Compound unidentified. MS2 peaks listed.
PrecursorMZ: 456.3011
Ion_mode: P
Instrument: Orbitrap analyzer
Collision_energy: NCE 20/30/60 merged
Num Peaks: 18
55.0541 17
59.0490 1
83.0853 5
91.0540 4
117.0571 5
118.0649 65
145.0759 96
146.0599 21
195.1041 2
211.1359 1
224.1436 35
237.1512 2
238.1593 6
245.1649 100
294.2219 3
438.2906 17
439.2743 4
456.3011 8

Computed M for [M+H]+: 456.3011 - 1.0073 = 455.2938
Formula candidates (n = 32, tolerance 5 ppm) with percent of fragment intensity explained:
C30H37N3O +0.4 ppm, 100%
C20H35F2N9O +1.2 ppm, 89%
C27H38FN3O2 -2.2 ppm, 100%
Equal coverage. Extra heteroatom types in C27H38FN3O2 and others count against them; C30H37N3O stands (+0.4 ppm, RDBE 14).
Annotated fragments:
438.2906 C30H36N3+, loss of water (H2O)
245.1649 C15H21N2O+, loss of C15H17N
238.1593 C17H20N+, loss of C13H18N2O
224.1436 C16H18N+, loss of C14H20N2O
146.0599 C9H8NO+, loss of C21H30N2
145.0759 C9H9N2+, loss of C21H29NO
118.0649 C8H8N+, loss of C22H30N2O
117.0571 C8H7N+, loss of C22H31N2O
55.0541 C4H7+, loss of C26H31N3O
It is (1R,2R)-2-PCCA, C30H37N3O; SMILES string CCCc1ccc(-c2ccc(N(CC(N)C(C)CC)C(=O)C3CC3c3ccccn3)cc2)cc1.
